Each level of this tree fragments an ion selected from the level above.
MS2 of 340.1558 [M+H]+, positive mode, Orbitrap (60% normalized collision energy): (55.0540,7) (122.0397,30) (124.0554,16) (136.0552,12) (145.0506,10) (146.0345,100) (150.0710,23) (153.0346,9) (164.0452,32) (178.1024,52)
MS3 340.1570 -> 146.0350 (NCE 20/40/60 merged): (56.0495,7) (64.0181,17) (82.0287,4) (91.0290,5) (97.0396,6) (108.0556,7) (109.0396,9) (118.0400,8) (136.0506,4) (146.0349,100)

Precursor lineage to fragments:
C18H19FN5O+ -(C11H15FN2)-> C7H4N3O+
1. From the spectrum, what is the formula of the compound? C18H18FN5O
2. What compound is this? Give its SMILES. O=C(NC1CCCN(c2ccccc2F)C1)c1cnn2cccnc12
